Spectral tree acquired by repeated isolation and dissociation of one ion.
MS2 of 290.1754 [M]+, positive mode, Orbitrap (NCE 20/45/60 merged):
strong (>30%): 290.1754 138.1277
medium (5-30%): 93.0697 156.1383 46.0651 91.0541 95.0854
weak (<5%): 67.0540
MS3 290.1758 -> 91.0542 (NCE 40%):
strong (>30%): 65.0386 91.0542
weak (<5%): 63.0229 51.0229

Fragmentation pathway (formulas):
C17H24NO3+ -(C10H17NO3)-> C7H7+
- what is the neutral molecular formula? C17H24NO3+
- What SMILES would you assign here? C[N+]1(C)C2CCC1CC(OC(=O)C(O)c1ccccc1)C2
- Substance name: Methylhomatropine
